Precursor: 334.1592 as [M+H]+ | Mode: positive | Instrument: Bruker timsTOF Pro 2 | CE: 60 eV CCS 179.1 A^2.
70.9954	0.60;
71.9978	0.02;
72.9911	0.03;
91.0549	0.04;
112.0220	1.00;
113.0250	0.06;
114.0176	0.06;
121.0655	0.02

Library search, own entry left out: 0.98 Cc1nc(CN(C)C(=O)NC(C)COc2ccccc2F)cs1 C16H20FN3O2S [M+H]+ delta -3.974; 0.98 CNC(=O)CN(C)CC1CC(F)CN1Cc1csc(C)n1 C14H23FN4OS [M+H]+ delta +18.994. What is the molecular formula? C17H23N3O2S. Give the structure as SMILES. Cc1cccc(OCC(C)NC(=O)N(C)Cc2csc(C)n2)c1.
